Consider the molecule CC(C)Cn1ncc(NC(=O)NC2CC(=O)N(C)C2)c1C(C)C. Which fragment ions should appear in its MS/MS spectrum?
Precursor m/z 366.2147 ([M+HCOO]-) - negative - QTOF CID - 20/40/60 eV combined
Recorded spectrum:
320.2082|100
223.1561|37
180.1506|6
123.0807|5
96.0448|3
